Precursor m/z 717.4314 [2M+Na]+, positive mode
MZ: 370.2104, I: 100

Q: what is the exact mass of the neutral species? 347.2209
Neutral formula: C19H29N3O3
Which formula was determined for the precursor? C38H58N6NaO6+
Assign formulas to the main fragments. 370.2104 C19H29N3NaO3+
What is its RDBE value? 7
Instrument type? Bruker timsTOF Pro 2
Collision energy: 40 eV
CCS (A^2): 260.4
